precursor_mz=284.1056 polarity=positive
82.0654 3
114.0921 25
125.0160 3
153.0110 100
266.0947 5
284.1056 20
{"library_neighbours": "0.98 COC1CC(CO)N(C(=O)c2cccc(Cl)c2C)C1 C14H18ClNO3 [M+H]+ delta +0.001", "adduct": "[M+H]+", "neutral_mass": "283.0975", "candidate_formulas": "C12H17N3O3S (-2.6 ppm), C14H18ClNO3 (+2.8 ppm), C8H13N9OS (+6.9 ppm), C11H22ClNO3S (-9.1 ppm); 31 CHNOPSFCl formulas within 10 ppm", "formula": "C14H18ClNO3", "rdbe": "6", "name": "[(2S,4S)-1-(4-chloro-2-methylbenzoyl)-4-methoxypyrrolidin-2-yl]methanol", "smiles": "COC1CC(CO)N(C(=O)c2ccc(Cl)cc2C)C1", "instrument": "Bruker timsTOF Pro 2", "collision_energy": "20 eV"}
